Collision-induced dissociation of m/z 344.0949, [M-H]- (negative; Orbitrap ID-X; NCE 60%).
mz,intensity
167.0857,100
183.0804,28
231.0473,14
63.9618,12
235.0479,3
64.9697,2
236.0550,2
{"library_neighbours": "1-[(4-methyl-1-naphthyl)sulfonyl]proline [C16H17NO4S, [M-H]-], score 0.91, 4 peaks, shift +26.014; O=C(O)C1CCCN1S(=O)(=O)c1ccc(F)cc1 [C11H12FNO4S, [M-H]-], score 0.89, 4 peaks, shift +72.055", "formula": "C18H19NO4S", "groups": "carboxylic acid, sulfonamide, benzene ring, pyrrolidine", "smiles": "Cc1ccc(-c2ccc(S(=O)(=O)N3CCCC3C(=O)O)cc2)cc1"}
